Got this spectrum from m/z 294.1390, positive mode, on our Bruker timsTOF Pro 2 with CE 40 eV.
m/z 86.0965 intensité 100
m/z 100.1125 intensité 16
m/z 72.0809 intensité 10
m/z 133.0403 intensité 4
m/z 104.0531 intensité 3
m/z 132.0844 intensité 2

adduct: [M+H]+
neutral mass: 293.1310
formula: C13H19N5OS
fragments: 100.1125 C6H14N+, 86.0965 C5H12N+, 72.0809 C4H10N+
smiles: CCN(CC)CCSc1nnnn1-c1ccc(O)cc1
